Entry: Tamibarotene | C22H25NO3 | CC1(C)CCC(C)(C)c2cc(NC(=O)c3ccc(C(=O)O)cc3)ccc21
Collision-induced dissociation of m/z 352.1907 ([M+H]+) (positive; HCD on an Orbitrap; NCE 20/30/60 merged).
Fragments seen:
LARGE (above 30% of base peak): 149.023 [C8H5O3+], 175.039, 218.022, 231.029
MEDIUM (5-30%): 67.054 [C5H7+], 85.065, 282.113 [C17H16NO3+], 299.092, 317.102, 352.191 [C22H26NO3+]
